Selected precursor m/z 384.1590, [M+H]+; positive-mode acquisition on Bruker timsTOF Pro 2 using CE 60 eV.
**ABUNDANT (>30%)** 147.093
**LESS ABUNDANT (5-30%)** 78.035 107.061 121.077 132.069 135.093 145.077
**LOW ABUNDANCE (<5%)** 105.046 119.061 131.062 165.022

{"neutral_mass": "383.1513", "fragments": "165.022 C8H6ClN2+; 145.077 C9H9N2+; 119.061 C7H7N2+; 107.061 C6H7N2+; 78.035 C5H4N+", "formula": "C20H22ClN5O", "groups": "tertiary amine, aniline nitrogen, benzene ring, pyridine, aryl chloride", "smiles": "N1(c2ccccn2)CCCN(CCc2nc(-c3ccc(Cl)cc3)no2)CC1"}
